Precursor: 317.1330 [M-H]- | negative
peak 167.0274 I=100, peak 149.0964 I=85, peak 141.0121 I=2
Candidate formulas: C17H22N2O2S (+0.2 ppm), C12H25F2O5P (-1.5 ppm), C10H25ClFN4O2P (+4.7 ppm), C8H23ClN6O5 (-4.9 ppm); 24 CHNOPSFCl formulas within 5 ppm
So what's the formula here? C17H22N2O2S
Structure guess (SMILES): c1c(C)[nH]c(SCCOc2cc(C)ccc2C(C)C)nc1=O
Which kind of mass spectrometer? Orbitrap ID-X
Collision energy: 20% (normalized)
